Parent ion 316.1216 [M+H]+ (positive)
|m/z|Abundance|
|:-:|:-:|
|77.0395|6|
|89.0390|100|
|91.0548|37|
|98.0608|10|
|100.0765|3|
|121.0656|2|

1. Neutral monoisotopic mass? 315.1140
2. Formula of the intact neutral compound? C14H21NO5S
3. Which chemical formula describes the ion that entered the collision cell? C14H22NO5S+
4. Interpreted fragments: 98.0608 C5H8NO+, 91.0548 C7H7+, 89.0390 C7H5+, 77.0395 C6H5+
5. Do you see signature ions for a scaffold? 91.0548 = benzyl/tropylium, 77.0395 = phenyl
6. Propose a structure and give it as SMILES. COCc1cccc(S(=O)(=O)N2CCOC(COC)C2)c1
7. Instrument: Bruker timsTOF Pro 2
8. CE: 60 eV
9. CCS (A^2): 166.2
